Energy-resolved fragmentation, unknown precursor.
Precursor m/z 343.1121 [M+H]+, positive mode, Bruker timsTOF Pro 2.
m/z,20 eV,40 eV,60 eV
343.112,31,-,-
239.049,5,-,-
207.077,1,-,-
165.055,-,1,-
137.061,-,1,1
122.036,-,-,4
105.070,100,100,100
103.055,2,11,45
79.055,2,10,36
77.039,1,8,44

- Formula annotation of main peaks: 105.070 C8H9+; 103.055 C8H7+; 79.055 C6H7+; 77.039 C6H5+
- Molecular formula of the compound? C18H18N2O3S
- Assigned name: 2-(3,5-dimethoxyphenyl)-5-[(2-phenylethyl)sulfanyl]-1,3,4-oxadiazole
- Predicted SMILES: COc1cc(OC)cc(-c2nnc(SCCc3ccccc3)o2)c1
